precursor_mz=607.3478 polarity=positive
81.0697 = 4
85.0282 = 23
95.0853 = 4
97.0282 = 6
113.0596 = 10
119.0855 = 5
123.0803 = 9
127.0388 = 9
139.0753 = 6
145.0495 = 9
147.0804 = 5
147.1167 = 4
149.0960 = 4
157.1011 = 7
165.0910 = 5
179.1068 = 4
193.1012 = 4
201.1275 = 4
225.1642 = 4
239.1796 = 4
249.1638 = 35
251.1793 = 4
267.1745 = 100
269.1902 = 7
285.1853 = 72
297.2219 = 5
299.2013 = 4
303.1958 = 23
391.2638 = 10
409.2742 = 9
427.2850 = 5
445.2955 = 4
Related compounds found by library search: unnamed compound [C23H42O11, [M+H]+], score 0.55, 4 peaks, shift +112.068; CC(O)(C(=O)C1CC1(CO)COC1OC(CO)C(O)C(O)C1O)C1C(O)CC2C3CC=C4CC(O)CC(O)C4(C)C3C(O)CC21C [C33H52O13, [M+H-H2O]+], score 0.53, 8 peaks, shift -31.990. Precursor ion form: [M+H]+. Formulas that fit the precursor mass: C33H50O10 (+0.2 ppm), C33H49F2N2O4P (+1.2 ppm), C23H51FN6O9S (-2.8 ppm), C35H50N4OS2 (-3.4 ppm); 180 CHNOPSFCl formulas within 5 ppm. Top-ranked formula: C33H50O10. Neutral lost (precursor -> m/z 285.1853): C14H26O8. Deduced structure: C1(O)C(O)C(CO)OC(OCC(=C)CCC2=C(C)C3C(CC4C5CC=C6CC(O)CC(O)C6(C)C5C(O)CC43C)O2)C1O. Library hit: (1beta,3beta,9xi,11alpha,14xi)-1,3,11-Trihydroxyfurosta-5,20(22),25-trien-27-yl beta-D-glucopyranoside. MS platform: Orbitrap ID-X. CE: NCE 30.
